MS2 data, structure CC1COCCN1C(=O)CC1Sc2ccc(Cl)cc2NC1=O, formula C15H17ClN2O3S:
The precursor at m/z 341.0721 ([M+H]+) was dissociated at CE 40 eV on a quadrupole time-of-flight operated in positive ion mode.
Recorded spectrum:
strong (>30%): 197.9780
medium (5-30%): 102.0925 169.9833 183.9990 221.9778
weak (<5%): 193.9834 211.9942 239.9888
Collision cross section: 177.1
